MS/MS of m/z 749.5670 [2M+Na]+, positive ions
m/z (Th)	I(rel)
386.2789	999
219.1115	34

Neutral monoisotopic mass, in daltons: 363.2886
Identify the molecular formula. C21H37N3O2
Peak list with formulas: 386.2789 C21H37N3NaO2+; 219.1115 C10H16N2NaO2+
Anyone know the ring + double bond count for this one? 5
Functional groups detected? amide; urea; piperidine
Any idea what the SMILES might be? CC(C)C(=O)N1CCC(NC(=O)N2CCCC3(CCCCC3)CC2)CC1
Name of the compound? N-[1-(2-methylpropanoyl)piperidin-4-yl]-9-azaspiro[5.6]dodecane-9-carboxamide
MS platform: Bruker timsTOF Pro 2
Collision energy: 60 eV
Collision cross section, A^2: 277.5
